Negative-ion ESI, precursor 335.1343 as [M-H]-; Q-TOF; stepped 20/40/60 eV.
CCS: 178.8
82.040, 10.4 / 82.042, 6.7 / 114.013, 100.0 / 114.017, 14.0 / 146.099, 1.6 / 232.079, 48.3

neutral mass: 336.1420
formula: C16H21FN4OS
fragments: 232.079 C13H14NOS-; 114.013 C3H4N3S-; 82.040 C3H4N3-
smiles: n1cn(C)c(SC(C)C(=O)NCC(C)(C)c2ccccc2F)n1
